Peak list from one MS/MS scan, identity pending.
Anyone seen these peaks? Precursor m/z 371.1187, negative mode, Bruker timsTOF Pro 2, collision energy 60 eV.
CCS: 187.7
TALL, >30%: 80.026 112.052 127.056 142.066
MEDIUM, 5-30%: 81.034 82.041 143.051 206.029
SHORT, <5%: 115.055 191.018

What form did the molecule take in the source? [M-H]-. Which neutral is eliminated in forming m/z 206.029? C8H11N3O. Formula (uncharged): C18H20N4O3S. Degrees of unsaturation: 11. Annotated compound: N-[2-(methoxymethyl)-5H,6H,7H,8H-[1,2,4]triazolo[1,5-a]pyridin-8-yl]naphthalene-2-sulfonamide. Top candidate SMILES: COCc1nc2n(n1)CCCC2NS(=O)(=O)c1ccc2ccccc2c1.
